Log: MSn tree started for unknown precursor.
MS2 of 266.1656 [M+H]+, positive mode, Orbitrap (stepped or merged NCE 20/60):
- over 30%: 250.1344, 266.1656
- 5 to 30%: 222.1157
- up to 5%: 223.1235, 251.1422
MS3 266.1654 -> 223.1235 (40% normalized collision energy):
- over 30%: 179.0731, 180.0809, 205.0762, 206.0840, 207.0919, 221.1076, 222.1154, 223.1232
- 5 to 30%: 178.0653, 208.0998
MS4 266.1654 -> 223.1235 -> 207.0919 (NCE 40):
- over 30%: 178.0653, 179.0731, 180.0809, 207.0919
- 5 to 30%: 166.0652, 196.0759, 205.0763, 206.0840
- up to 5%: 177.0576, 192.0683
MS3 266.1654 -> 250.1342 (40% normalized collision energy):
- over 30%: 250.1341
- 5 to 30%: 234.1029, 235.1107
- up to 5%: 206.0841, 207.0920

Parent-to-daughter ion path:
C17H20N3+ -(C2H5N)-> C15H15N2+ -(CH4)-> C14H11N2+
C17H20N3+ -(CH4)-> C16H16N3+
1. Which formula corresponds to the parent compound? C17H19N3
2. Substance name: Acridine orange
3. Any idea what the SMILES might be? CN(C)c1ccc2cc3ccc(N(C)C)cc3nc2c1
